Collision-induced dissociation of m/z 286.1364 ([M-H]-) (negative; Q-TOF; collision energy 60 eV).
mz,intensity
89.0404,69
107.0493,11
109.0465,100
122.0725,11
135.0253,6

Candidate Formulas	C8H20ClF2N7 (0.0 ppm), C16H18FN3O (+1.0 ppm), C19H17N3 (+5.0 ppm); 17 CHNOPSFCl formulas within 10 ppm
Formula	C16H18FN3O
Fragments	135.0253 C8H4FO-, 122.0725 C6H8N3-, 109.0465 C7H6F-
Rdbe	9
Groups	amide, benzene ring, pyrazole, aryl fluoride
Name	N-(3-cyclobutyl-1-methyl-1H-pyrazol-5-yl)-2-(3-fluorophenyl)acetamide
Smiles	Cn1nc(C2CCC2)cc1NC(=O)Cc1cccc(F)c1
